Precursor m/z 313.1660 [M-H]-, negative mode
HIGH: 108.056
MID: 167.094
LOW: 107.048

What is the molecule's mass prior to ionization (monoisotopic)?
314.1743
Formula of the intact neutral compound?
C17H22N4O2
Which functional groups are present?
amide, benzene ring
Structural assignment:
Cc1ccc(CC(=O)NCC2CCC(c3ncn[nH]3)O2)cc1C
Which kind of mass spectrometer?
Bruker timsTOF Pro 2
Collision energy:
60 eV
CCS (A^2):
176.3
